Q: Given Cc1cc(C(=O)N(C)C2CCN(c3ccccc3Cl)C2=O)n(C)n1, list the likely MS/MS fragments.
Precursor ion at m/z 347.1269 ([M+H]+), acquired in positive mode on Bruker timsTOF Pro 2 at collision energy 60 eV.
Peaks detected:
77.0386	30
82.0292	33
111.0001	29
123.0560	999
130.0659	53
138.0112	52
140.0265	82
CCS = 178.7
